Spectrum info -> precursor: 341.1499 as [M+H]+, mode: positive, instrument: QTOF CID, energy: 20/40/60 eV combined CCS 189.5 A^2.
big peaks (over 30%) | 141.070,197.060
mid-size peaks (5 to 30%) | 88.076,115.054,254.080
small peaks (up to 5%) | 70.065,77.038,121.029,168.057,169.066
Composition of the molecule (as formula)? C19H20N2O4
SMILES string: O=C(NCC(=O)N1CCOCC1)c1ccc(Oc2ccccc2)cc1
